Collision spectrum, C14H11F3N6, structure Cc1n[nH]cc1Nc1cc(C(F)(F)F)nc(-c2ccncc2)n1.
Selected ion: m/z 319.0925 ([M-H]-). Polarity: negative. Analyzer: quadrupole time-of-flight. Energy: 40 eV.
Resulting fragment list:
99.9997; 100 | 120.0058; 69 | 129.0451; 27 | 184.0313; 39 | 204.0374; 67 | 224.0435; 47 | 250.0480; 65 | 319.0923; 35
CCS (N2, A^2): 180.6
